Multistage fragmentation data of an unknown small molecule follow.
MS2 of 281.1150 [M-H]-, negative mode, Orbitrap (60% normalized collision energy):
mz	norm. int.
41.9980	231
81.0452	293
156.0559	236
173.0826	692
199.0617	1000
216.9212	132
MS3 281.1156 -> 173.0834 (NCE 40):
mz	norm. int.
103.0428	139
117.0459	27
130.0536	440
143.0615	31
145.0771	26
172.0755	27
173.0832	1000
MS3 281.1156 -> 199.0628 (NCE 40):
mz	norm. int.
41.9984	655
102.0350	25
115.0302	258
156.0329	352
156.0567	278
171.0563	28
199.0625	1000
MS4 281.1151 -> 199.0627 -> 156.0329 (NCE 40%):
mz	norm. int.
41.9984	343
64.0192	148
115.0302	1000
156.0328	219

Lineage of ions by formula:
C14H13N6O- -(C5H4N2O)-> C9H9N4-
C14H13N6O- -(C4H6N2)-> C10H7N4O- -(CH3N2)-> C9H4N2O-
Based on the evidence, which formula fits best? C14H14N6O. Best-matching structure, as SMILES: c1(-c2n[nH]c(C)n2)cccc(NC(=O)c2cnn(C)c2)c1.
